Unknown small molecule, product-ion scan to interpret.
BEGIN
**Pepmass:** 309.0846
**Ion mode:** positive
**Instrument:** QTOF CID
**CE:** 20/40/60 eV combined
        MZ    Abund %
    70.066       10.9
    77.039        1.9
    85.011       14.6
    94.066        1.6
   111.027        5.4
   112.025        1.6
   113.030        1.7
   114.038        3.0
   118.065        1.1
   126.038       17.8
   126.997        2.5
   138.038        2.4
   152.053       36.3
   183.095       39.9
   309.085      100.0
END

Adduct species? [M+H]+
What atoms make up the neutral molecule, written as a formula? C13H16N4OS2
Best-matching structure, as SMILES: Cc1nc2c(s1)C(N(C)C(=O)Nc1cnsc1)CCC2
